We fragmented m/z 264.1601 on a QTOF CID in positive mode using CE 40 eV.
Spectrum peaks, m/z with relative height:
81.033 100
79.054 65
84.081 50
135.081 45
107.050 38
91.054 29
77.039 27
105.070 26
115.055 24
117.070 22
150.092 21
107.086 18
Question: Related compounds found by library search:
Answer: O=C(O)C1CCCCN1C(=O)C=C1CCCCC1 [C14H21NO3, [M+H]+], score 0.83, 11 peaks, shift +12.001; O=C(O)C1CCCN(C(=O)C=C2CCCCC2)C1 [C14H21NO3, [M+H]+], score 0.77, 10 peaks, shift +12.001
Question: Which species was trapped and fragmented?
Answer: [M+H]+
Question: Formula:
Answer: C15H21NO3
Question: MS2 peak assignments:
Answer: 135.081 C9H11O+; 107.050 C7H7O+; 105.070 C8H9+; 91.054 C7H7+; 84.081 C5H10N+; 81.033 C5H5O+; 79.054 C6H7+; 77.039 C6H5+
Question: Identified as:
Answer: 1-[2-(furan-2-yl)piperidin-1-yl]-2-(1-hydroxycyclobutyl)ethan-1-one
Question: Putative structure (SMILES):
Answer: O=C(CC1(O)CCC1)N1CCCCC1c1ccco1
